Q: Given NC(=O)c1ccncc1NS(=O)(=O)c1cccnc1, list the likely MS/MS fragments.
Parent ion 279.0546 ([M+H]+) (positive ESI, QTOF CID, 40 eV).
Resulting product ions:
S >30% at m/z 93.0458 [C5H5N2+],94.0536 [C5H6N2+],109.0644,143.0610,170.0723,171.0580,198.0671.
M 5-30% at m/z 78.0350 [C5H4N+],79.0428 [C5H5N+],82.0539,110.0070,116.0505,120.0325 [C6H4N2O+],136.0274,140.0046 [C5H4N2OS+],142.0531,155.0610,169.0638,197.0596,262.0287 [C11H8N3O3S+].
